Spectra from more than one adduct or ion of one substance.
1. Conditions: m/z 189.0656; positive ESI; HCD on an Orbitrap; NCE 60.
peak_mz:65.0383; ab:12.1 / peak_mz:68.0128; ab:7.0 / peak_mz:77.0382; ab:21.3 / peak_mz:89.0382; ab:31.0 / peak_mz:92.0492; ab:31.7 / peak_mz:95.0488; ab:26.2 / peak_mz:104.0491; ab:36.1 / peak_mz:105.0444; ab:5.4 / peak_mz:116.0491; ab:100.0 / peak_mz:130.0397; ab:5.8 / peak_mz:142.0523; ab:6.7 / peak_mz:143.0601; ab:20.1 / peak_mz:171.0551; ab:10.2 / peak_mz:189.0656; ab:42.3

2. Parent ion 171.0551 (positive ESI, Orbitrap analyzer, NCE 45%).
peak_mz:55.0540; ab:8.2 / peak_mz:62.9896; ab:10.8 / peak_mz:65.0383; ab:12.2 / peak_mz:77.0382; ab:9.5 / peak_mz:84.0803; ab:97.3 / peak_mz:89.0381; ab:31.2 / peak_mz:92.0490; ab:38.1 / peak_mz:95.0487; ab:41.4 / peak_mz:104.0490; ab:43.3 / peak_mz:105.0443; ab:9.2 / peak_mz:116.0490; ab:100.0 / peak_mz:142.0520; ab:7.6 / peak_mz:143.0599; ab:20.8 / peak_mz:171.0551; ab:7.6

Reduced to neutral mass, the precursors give 188.0583 from 189.0656 as [M+H]+; 188.0584 from 171.0551 as [M+H-H2O]+.
1. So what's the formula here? C10H8N2O2
2. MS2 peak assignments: from the [M+H]+ precursor, 171.0551 C10H7N2O+; 143.0601 C9H7N2+; 142.0523 C9H6N2+; 77.0382 C6H5+
3. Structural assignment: c1(-n2cnc(C(=O)O)c2)ccccc1
